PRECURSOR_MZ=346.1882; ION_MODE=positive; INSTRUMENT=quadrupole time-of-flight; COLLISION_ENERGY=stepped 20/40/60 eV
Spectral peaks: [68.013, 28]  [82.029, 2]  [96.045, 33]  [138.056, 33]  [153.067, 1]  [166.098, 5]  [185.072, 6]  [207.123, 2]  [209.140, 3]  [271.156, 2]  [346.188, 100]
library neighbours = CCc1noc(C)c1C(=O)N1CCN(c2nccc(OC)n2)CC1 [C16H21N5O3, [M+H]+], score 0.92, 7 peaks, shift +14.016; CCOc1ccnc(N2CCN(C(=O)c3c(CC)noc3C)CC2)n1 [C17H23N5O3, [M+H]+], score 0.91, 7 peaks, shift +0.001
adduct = [M+H]+
candidate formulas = C17H23N5O3 (+2.4 ppm), C17H23F4N3 (-5.5 ppm), C14H29F2NO4S (+6.9 ppm); 36 CHNOPSFCl formulas within 10 ppm
formula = C17H23N5O3
precursor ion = C17H24N5O3+
groups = amide, methoxy, piperazine, pyrimidine
smiles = CCc1noc(C)c1C(=O)N1CCN(c2nc(C)cc(OC)n2)CC1
